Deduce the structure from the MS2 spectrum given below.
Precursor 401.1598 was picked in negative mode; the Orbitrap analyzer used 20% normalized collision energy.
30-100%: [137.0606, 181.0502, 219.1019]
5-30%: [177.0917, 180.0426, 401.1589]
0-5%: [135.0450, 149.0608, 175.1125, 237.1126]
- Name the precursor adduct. [M-H]-
- Candidate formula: C22H26O7
- Which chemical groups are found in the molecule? ester; ketone; phenol; alcohol; methoxy; benzene ring
- Predicted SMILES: C(CC)C1=CC2=C(CO1)C(=O)C(C)(O)C(OC(=O)c1c(C)cc(OC)cc1O)C2
